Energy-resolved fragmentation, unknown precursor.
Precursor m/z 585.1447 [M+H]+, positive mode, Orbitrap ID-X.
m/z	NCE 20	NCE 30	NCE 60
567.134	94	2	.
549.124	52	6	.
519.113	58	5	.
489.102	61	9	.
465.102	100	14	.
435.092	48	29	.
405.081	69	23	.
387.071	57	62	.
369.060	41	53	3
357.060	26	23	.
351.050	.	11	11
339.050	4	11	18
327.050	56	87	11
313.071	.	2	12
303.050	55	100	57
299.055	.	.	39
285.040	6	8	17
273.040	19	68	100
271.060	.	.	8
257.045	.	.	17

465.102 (C21H21O12+) dominates at low energy and 273.040 (C14H9O6+) at high energy.
1. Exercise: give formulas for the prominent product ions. 567.134 C25H27O15+, 549.124 C25H25O14+, 519.113 C24H23O13+, 489.102 C23H21O12+, 465.102 C21H21O12+, 435.092 C20H19O11+, 405.081 C19H17O10+, 387.071 C19H15O9+
2. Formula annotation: C25H28O16
3. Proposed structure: O=c1c2cc(OC3OC(CO)C(O)C(O)C3O)c(O)cc2oc2cc(O)c(C3OC(CO)C(O)C(O)C3O)c(O)c12
4. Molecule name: Neomangiferin
